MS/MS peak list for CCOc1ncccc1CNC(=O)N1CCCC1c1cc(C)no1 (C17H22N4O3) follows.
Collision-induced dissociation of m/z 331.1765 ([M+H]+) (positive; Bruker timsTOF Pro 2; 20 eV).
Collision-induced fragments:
mz,Rel. Int.,ion
136.0761,100,C8H10NO+
331.1771,18,C17H23N4O3+
153.1027,15,C8H13N2O+
108.0447,14,C6H6NO+
179.0816,7,C9H11N2O2+
124.0759,4,C7H10NO+
151.0506,3,C7H7N2O2+
92.0494,3,C6H6N+
314.1501,2,C17H20N3O3+
CCS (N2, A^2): 171.2
